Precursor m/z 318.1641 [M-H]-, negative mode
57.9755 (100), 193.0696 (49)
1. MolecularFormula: C17H25N3OS
2. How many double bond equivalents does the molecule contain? 7
3. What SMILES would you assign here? CN1CCN(C(=S)NC(=O)c2ccc(C(C)(C)C)cc2)CC1
4. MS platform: Orbitrap ID-X
5. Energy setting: NCE 60%
